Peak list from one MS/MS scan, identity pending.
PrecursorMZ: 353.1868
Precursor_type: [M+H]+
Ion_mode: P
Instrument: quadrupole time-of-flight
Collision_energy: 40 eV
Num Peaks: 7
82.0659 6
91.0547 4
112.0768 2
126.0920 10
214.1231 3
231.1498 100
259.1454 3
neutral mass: 352.1787
precursor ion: C21H25N2O3+
diagnostic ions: 91.0547 = benzyl/tropylium
formula: C21H24N2O3
rdbe: 11
groups: amide, benzene ring, piperidine
smiles: NC(=O)CC1CCN(C(=O)C(Oc2ccccc2)c2ccccc2)CC1
